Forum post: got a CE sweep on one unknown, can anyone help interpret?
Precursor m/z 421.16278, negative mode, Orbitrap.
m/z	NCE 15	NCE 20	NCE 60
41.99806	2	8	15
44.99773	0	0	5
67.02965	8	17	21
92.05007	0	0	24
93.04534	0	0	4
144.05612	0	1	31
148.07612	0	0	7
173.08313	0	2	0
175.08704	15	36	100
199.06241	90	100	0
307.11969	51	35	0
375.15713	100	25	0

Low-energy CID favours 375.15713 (C20H19N6O2-), whereas high-energy CID favours 175.08704 (C10H11N2O-).
1. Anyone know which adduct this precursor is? [M+HCOO]-
2. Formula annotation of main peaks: 375.15713 C20H19N6O2-, 307.11969 C17H15N4O2-, 199.06241 C10H7N4O-, 175.08704 C10H11N2O-, 144.05612 C8H6N3-, 92.05007 C6H6N-, 67.02965 C3H3N2-, 41.99806 CNO-
3. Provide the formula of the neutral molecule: C20H20N6O2
4. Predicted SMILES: O=C(NCc1cccnc1-n1ccnc1)Nc1cccc(C(=O)NC2CC2)c1
